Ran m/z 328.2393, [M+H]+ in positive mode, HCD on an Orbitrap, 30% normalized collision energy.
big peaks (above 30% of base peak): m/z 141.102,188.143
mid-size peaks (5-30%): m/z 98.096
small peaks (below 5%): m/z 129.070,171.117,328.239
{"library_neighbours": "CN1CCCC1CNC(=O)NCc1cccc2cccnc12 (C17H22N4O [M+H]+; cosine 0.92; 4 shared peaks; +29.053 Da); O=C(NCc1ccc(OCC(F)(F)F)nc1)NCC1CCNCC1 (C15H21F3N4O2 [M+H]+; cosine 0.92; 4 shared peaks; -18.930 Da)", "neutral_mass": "327.2311", "formula": "C20H29N3O", "smiles": "CN1CCCC(NC(=O)N2C3CCC2CC(c2ccccc2)C3)C1"}
